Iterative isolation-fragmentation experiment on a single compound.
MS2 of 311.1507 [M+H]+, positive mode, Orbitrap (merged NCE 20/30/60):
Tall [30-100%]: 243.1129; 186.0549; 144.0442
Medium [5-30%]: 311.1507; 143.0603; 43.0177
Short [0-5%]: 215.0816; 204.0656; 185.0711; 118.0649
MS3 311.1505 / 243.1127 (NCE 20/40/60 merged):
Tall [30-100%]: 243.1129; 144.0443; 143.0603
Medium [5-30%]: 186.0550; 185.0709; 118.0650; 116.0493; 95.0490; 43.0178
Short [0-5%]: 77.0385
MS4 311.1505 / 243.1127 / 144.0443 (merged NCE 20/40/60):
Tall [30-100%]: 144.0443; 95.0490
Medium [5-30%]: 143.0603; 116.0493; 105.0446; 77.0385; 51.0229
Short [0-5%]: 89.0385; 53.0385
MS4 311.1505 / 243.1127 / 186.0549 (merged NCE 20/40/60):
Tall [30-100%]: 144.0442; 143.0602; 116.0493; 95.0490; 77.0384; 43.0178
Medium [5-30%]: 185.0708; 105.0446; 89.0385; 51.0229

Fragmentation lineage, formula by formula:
C17H19N4O2+, minus C3H4N2 gives C14H15N2O2+, minus C5H9NO gives C9H6NO+
C17H19N4O2+, minus C3H4N2 gives C14H15N2O2+, minus C3H7N gives C11H8NO2+
formula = C17H18N4O2
smiles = Cc1onc(-c2ccccc2)c1C(=O)NCCCn1ccnc1
